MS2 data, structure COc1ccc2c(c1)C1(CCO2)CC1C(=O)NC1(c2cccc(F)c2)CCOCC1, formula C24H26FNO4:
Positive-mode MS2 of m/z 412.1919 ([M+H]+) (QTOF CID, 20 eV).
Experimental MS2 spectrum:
| m/z | rel. int. | ion |
|---|---|---|
| 234.113 | 100 | C13H16NO3+ |
| 217.087 | 84 |  |
| 179.088 | 30 | C11H12FO+ |
| 189.092 | 13 |  |
| 161.077 | 4 | C11H10F+ |
| 149.077 | 3 | C10H10F+ |
| 135.061 | 2 | C9H8F+ |
CCS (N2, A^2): 187.5
